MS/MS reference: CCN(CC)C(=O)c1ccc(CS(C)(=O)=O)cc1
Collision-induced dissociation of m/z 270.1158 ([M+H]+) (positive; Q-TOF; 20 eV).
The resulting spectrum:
- 5-30%: 118.042 [C8H6O+], 190.123 [C12H16NO+], 197.027 [C9H9O3S+]
- >30%: 191.131 [C12H17NO+], 270.117 [C13H20NO3S+]
